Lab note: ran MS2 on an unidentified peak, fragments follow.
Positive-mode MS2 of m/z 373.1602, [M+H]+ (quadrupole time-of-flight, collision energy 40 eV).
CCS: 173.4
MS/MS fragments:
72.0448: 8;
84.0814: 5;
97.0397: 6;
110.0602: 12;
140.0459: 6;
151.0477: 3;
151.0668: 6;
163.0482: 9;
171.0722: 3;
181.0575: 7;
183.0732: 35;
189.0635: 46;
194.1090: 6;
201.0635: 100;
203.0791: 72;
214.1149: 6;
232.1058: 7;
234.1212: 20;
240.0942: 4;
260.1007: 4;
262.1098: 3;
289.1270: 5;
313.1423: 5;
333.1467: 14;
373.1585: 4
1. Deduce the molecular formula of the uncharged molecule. C15H19F3N6O2
2. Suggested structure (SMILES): Cc1nc(CNC(=O)N(C)CC2CCc3nc(C(F)(F)F)cn3C2)no1
